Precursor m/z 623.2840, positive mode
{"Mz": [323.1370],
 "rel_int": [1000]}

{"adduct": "[2M+Na]+", "neutral_mass": "300.1474", "formula": "C17H20N2O3", "fragments": "323.1370 C17H20N2NaO3+", "instrument": "Bruker timsTOF Pro 2", "collision_energy": "40 eV", "ccs": "250.6"}
